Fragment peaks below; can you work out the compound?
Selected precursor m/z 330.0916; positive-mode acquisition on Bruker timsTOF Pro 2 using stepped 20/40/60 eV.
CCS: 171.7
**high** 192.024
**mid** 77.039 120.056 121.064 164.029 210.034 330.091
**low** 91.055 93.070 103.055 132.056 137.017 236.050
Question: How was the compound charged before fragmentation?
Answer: [M+H]+
Question: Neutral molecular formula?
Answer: C16H15N3O3S
Question: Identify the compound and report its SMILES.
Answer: Cn1cc(-c2nc(C(=O)OCCOc3ccccc3)cs2)cn1
Question: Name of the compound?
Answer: 2-phenoxyethyl 2-(1-methyl-1H-pyrazol-4-yl)-1,3-thiazole-4-carboxylate
